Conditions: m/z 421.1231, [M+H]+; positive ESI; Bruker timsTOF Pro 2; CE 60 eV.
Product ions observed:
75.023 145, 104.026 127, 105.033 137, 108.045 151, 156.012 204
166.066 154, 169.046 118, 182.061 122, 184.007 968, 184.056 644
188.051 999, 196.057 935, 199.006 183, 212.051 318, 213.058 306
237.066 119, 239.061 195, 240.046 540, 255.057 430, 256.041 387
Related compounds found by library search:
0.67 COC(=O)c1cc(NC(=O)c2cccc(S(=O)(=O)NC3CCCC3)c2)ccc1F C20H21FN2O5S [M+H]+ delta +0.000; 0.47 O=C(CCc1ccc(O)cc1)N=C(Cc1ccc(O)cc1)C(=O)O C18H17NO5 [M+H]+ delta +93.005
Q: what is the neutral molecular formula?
C20H21FN2O5S
Which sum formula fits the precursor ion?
C20H22FN2O5S+
Informative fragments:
105.033 = benzoyl
Suggested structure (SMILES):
COC(=O)c1ccc(F)c(NC(=O)c2cccc(S(=O)(=O)NC3CCCC3)c2)c1
